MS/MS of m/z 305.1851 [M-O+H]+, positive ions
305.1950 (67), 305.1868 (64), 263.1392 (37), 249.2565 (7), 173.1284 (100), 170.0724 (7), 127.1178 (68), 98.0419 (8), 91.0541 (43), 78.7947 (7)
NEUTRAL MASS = 320.1736
FORMULA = C17H24N2O4
GROUPS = amide, methoxy, benzene ring, pyrrolidine
SMILES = COC1CC(C(N)=O)N(C(=O)CCOc2cc(C)cc(C)c2)C1
INSTRUMENT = Bruker timsTOF Pro 2
COLLISION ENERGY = stepped 20/40/60 eV
